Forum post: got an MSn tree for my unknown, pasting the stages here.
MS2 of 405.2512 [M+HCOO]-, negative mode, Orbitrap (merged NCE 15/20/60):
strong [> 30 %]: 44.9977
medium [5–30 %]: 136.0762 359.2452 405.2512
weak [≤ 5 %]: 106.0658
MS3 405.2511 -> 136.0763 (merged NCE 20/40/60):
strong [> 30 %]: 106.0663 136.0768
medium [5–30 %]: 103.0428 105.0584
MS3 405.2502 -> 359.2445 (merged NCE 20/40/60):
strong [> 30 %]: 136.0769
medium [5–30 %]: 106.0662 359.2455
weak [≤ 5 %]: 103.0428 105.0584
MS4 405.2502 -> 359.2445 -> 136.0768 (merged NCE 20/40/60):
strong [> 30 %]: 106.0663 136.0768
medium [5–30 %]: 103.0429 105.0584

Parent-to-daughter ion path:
C21H33N4O4- -(C13H23N3O3)-> C8H10NO-
C21H33N4O4- -(CH2O2)-> C20H31N4O2- -(C12H21N3O)-> C8H10NO-
1. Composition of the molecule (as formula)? C20H32N4O2
2. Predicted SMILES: COCc1cccc(NC(=O)NC2CCN(C3CCN(C)CC3)CC2)c1
